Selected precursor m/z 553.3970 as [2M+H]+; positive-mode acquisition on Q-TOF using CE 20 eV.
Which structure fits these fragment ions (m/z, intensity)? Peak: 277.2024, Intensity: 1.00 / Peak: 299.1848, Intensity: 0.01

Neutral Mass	276.1950
Formula	C15H24N4O
Fragments	277.2024 C15H25N4O+
